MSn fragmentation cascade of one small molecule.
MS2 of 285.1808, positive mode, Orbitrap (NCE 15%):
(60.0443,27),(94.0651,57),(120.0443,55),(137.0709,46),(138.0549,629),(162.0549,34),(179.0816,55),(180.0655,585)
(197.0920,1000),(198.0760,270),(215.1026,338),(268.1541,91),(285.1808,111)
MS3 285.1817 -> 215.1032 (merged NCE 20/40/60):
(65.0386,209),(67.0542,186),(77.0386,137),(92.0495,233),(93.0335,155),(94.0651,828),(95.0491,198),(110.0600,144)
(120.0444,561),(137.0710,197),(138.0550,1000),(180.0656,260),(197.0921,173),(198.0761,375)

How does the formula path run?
C14H25N2O4+ -(C5H10)-> C9H15N2O4+
How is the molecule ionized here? [M+H]+. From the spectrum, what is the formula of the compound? C14H24N2O4. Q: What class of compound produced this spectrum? Organic acids and derivatives > Carboxylic acids and derivatives > Amino acids, peptides, and analogues. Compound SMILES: CCC(CC)OC1C=C(C(=O)O)CC(N)C1NC(C)=O. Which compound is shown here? Oseltamivir acid.
